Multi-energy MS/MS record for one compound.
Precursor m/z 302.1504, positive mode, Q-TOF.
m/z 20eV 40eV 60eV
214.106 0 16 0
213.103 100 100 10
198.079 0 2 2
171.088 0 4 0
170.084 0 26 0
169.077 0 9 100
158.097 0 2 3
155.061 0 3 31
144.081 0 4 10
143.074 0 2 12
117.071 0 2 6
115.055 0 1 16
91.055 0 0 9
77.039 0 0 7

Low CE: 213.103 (C13H13N2O+) most intense. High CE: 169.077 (C11H9N2+) most intense.
Adduct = [M+H]+
Formula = C16H19N3O3
Smiles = Cc1cc(C)cc(-n2nc(C(=O)OC(C)C(N)=O)cc2C)c1
